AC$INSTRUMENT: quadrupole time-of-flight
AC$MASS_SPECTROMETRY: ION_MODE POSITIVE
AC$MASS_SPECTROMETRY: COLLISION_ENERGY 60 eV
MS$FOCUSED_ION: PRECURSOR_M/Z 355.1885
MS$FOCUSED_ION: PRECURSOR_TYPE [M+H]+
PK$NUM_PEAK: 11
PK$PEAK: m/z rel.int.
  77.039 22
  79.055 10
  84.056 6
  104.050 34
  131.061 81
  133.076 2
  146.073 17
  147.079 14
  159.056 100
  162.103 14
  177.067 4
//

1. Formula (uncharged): C18H22N6O2
2. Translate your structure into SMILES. Cc1ccn2cc(C(=O)NCC3CC(c4nncn4C)CC3O)nc2c1
